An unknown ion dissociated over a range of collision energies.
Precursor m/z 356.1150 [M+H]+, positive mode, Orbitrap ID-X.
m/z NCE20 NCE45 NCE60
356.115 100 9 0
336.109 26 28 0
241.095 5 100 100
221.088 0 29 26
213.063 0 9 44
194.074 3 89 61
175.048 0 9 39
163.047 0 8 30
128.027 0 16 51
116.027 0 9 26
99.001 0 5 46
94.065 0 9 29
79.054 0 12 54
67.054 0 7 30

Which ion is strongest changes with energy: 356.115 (C15H17F3N5S+) at the low end, 241.095 (C12H12F3N2+) at the high end.
Q: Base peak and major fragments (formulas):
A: 336.109 C15H16F2N5S+; 241.095 C12H12F3N2+; 221.088 C12H11F2N2+; 213.063 C10H8F3N2+; 194.074 C9H12N3S+; 175.048 C7H6F3N2+; 163.047 C6H6F3N2+; 128.027 C4H6N3S+
Q: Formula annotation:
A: C15H16F3N5S
Q: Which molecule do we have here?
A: 2-[1-(5-methyl-1,3,4-thiadiazol-2-yl)-octahydropyrrolo[2,3-c]pyrrol-5-yl]-5-(trifluoromethyl)pyridine
Q: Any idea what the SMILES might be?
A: Cc1nnc(N2CCC3CN(c4ccc(C(F)(F)F)cn4)CC32)s1
